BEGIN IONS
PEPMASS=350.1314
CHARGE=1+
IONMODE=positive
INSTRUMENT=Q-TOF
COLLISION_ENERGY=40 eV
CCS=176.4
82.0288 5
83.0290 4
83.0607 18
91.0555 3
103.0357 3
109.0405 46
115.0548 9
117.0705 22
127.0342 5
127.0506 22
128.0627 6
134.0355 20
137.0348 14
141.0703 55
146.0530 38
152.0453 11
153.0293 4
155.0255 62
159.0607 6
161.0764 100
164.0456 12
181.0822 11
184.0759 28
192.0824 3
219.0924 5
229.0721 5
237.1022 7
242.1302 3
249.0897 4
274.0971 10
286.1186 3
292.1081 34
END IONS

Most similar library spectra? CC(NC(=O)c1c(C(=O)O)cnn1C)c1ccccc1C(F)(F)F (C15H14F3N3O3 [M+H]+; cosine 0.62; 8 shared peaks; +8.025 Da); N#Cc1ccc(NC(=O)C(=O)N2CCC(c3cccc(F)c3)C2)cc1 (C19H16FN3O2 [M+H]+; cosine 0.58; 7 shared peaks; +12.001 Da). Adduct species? [M+H]+. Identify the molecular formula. C17H17F2N3O3. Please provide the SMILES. Cn1ncc(C(=O)O)c1C(=O)NCC1(c2ccccc2)CC(F)(F)C1. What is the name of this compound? 5-{[(3,3-difluoro-1-phenylcyclobutyl)methyl]carbamoyl}-1-methyl-1H-pyrazole-4-carboxylic acid.
